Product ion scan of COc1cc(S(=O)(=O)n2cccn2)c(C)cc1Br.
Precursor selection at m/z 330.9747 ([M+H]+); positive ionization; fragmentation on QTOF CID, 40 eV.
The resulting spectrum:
DOMINANT: m/z 105.034,198.976,91.054,90.047,168.965,77.038
INTERMEDIATE: m/z 120.057,92.062,183.952
Ion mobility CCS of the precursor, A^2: 161.3
